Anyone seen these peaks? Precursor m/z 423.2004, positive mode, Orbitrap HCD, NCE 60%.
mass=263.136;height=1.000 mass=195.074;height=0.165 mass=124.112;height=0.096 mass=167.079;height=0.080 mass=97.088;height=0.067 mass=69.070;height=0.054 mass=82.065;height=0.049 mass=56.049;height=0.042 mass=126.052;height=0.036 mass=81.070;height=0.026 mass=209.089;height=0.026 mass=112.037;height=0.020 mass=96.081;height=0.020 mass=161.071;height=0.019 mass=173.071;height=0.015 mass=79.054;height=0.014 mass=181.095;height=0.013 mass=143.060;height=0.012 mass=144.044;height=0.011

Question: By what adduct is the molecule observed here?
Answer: [M+H]+
Question: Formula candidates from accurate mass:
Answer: C17H31ClN4O6 (-0.2 ppm), C21H25F3N4O2 (+0.4 ppm), C11H23F5N10O2 (+1.3 ppm), C16H26ClF3N8 (+2.4 ppm), C19H31FO9 (-4.9 ppm); 66 CHNOPSFCl formulas within 5 ppm
Question: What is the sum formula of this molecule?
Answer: C21H25F3N4O2
Question: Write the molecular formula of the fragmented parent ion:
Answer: C21H26F3N4O2+
Question: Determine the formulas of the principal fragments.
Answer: 263.136 C12H18F3N2O+; 195.074 C7H10F3N2O+; 124.112 C8H14N+
Question: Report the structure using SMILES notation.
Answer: Cc1nc2ccccc2c(=O)n1CC1CCN(C2CCN(CC(F)(F)F)C2=O)CC1
